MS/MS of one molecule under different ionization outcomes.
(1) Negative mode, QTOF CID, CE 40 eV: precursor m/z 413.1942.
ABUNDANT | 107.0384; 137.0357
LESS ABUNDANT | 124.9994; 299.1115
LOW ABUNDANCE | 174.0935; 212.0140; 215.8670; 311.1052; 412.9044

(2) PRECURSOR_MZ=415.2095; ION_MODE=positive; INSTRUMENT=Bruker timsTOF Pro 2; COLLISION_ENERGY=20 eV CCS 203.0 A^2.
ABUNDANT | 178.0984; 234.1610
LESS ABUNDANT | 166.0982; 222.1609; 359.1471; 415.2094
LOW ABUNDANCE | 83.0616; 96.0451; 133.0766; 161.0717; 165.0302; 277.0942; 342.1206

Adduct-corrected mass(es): 414.2015 from 413.1942 as [M-H]-; 414.2022 from 415.2095 as [M+H]+.
- Candidate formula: C20H26N6O4
- Peak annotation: from the [M-H]- precursor, 137.0357 C6H5N2O2-
- Can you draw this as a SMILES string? Cc1ncc([N+](=O)[O-])cc1C(=O)NCC1CC(=O)N(C(C)(C)C)C1c1cnn(C)c1
